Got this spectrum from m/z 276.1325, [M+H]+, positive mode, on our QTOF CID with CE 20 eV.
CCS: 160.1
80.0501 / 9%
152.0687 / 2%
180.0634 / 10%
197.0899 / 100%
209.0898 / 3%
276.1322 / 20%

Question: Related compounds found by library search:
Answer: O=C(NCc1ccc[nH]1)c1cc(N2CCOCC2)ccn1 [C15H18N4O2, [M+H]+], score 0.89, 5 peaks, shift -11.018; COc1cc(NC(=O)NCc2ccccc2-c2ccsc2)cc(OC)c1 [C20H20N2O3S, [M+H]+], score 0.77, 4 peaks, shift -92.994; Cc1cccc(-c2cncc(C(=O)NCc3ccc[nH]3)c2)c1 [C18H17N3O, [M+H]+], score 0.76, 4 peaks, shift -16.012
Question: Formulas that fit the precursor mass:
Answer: C12H16F3N3O (+2.5 ppm), C10H21N5S2 (+5.0 ppm), C9H17N5O5 (+8.2 ppm); 16 CHNOPSFCl formulas within 10 ppm
Question: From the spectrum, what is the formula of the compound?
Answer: C12H16F3N3O
Question: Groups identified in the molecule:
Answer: amide, tertiary amine, pyrrolidine, trifluoromethyl
Question: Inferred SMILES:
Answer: CN1CC(C(=O)NCc2ccc[nH]2)C(C(F)(F)F)C1
